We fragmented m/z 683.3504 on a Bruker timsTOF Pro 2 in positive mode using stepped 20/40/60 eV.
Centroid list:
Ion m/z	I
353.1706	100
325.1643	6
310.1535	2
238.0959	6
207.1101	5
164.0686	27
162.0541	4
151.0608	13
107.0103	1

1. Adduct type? [2M+Na]+
2. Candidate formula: C16H22N6O2
3. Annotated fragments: 353.1706 C16H22N6NaO2+, 164.0686 C7H11NNaO2+, 151.0608 C6H7N4O+
4. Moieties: amide; alcohol; benzene ring; piperidine
5. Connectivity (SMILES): C1(O)(CC(=O)N(C)C)CCCN(c2nnnn2-c2ccccc2)C1
6. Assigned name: 2-[3-hydroxy-1-(1-phenyl-1H-1,2,3,4-tetrazol-5-yl)piperidin-3-yl]-N,N-dimethylacetamide
